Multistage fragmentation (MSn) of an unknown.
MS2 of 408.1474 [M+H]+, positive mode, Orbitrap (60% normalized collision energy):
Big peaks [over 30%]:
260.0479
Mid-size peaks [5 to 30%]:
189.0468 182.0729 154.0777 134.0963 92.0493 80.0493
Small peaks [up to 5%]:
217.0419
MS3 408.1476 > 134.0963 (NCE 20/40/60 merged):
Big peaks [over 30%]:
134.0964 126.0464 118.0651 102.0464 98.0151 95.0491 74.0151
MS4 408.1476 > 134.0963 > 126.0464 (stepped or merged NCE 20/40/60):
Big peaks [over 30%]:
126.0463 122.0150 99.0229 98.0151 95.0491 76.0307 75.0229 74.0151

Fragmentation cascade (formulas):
C23H23ClN3O2+ -(C14H11ClN2O2)-> C9H12N+
What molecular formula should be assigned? C23H22ClN3O2. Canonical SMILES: NC(=O)c1ccc(Oc2ccc(CN3CCCC3c3cccnc3)cc2)c(Cl)c1.
